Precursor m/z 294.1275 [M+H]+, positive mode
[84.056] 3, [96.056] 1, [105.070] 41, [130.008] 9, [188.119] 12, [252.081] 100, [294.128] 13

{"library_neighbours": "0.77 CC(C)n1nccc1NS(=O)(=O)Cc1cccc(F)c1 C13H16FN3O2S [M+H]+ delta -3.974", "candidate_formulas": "C8H18F3N3O5 (+1.3 ppm), C14H19N3O2S (+1.5 ppm), C9H14F3N7O (-3.3 ppm), C11H17F2N3O4 (+5.2 ppm), C11H21Cl2N5 (+9.6 ppm); 28 CHNOPSFCl formulas within 10 ppm", "formula": "C14H19N3O2S", "fragments": "252.081 C11H14N3O2S+, 130.008 C3H4N3OS+, 105.070 C8H9+", "neutral_losses": "C3H6 (propene) to 252.081", "smiles": "CC(C)n1nccc1NS(=O)(=O)CCc1ccccc1", "instrument": "Bruker timsTOF Pro 2", "collision_energy": "20 eV", "ccs": "164.1"}
